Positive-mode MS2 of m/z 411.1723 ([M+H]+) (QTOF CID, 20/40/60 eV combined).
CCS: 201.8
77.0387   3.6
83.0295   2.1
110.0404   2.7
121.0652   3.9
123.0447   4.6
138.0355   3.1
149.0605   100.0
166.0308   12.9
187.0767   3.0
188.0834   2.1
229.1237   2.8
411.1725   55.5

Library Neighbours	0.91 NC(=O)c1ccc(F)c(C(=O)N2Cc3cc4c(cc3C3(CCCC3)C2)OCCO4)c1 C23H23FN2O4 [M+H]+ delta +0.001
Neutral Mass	410.1642
Formula	C23H23FN2O4
Smiles	NC(=O)c1cc(F)cc(C(=O)N2Cc3cc4c(cc3C3(CCCC3)C2)OCCO4)c1
